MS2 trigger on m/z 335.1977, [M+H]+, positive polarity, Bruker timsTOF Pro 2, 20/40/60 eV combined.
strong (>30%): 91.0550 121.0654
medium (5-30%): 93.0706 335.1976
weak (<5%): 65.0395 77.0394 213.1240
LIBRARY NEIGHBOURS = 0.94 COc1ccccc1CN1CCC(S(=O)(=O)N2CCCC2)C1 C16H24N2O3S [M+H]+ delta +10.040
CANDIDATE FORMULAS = C18H26N2O4 (+3.5 ppm), C16H23FN6O (-3.9 ppm), C23H26O2 (-8.5 ppm); 29 CHNOPSFCl formulas within 10 ppm
FORMULA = C18H26N2O4
FRAGMENTS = 121.0654 C8H9O+, 93.0706 C7H9+, 91.0550 C7H7+
SMILES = COc1ccccc1CN(CC1CCCO1)C(=O)C1CNCCO1
